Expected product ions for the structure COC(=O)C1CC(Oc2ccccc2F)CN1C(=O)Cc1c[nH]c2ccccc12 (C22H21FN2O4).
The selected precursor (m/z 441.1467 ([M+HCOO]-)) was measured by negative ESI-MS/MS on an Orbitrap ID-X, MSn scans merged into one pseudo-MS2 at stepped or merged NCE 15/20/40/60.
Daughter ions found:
41.003   29 (C2HO-), 44.998   121 (CHO2-), 65.003   59 (C4HO-), 91.019   73 (C6H3O-), 111.024   999 (C9H3-), 146.060   34, 156.045   38, 251.081   34, 343.107   27, 363.114   26 (C21H16FN2O3-), 395.140   460 (C22H20FN2O4-).
